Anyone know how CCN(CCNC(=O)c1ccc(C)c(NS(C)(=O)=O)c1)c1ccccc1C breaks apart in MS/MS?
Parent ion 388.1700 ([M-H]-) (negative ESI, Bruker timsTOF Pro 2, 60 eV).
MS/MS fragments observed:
[
* 63.9627; I=55 [O2S-]
* 76.9696; I=7 [CHO2S-]
* 78.9858; I=100 [CH3O2S-]
* 104.0516; I=4 [C7H6N-]
* 105.0593; I=4 [C7H7N-]
* 106.0668; I=14 [C7H8N-]
* 116.0503; I=10 [C8H6N-]
* 132.0817; I=19 [C9H10N-]
* 134.0966; I=15 [C9H12N-]
* 161.0734; I=4 [C9H9N2O-]
* 183.0358; I=29 [C8H9NO2S-]
* 239.0500; I=26
]
Collision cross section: 196.4
